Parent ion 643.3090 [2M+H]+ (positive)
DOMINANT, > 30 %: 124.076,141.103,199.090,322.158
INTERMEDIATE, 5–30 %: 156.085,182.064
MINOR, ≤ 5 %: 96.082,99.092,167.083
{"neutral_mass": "321.1511", "formula": "C16H23N3O2S", "fragments": "322.158 C16H24N3O2S+, 199.090 C9H15N2OS+, 124.076 C7H10NO+", "rdbe": "7", "smiles": "CC(CNC(=O)NC1CC(=O)N(C2CC2)C1)Cc1cccs1", "instrument": "Bruker timsTOF Pro 2", "collision_energy": "40 eV", "ccs": "248.2"}
